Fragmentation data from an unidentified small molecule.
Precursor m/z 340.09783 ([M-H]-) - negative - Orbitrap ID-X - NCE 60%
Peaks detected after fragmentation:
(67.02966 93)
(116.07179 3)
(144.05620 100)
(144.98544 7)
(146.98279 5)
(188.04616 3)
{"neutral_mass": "341.1043", "fragments": "67.02966 C3H3N2-", "formula": "C17H16ClN5O", "smiles": "O=C(NCc1cccc(Cl)c1)NCc1ccnc(-n2ccnc2)c1"}
